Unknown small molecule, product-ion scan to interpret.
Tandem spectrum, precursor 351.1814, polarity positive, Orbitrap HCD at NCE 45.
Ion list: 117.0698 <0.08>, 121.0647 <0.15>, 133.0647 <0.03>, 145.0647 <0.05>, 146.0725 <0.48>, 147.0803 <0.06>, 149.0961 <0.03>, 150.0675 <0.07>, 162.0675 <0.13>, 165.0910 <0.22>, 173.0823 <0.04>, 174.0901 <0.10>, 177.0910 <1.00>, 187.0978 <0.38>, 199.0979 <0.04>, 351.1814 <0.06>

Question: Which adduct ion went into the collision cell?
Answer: [M+H]+
Question: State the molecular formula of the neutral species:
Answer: C20H22N4O2
Question: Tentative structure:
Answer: O(C)c1cc2c(cc1OC)CCN(c1nccn3nc(C4CC4)cc13)C2
